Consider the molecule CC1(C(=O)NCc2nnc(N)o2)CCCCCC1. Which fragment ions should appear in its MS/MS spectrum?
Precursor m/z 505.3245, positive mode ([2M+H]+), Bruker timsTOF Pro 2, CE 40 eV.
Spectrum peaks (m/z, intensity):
111.117 999
253.166 531
115.062 119
69.069 105
98.036 76
86.034 22
